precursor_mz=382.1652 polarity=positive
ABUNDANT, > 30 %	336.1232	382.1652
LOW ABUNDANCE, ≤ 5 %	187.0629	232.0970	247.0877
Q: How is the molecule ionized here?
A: [M+H]+
Q: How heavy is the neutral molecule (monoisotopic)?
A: 381.1576
Q: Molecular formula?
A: C22H23NO5
Q: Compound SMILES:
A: C(=O)(COc1cccc2c(=O)n(CCOCC)ccc12)c1ccc(OC)cc1
Q: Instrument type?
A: Orbitrap ID-X
Q: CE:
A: NCE 20
